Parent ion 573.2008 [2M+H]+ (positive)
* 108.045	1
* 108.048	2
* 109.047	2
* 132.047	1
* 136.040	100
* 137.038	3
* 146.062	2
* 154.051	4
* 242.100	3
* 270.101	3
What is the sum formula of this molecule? C15H14N2O4
Does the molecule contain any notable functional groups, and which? carboxylic acid, amide, benzene ring
Q: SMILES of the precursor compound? O=C(O)Cc1ccccc1NC(=O)c1coc(C2CC2)n1
Proper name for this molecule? 2-[2-(2-cyclopropyl-1,3-oxazole-4-amido)phenyl]acetic acid
MS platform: Bruker timsTOF Pro 2
Collision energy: 60 eV
CCS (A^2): 221.5
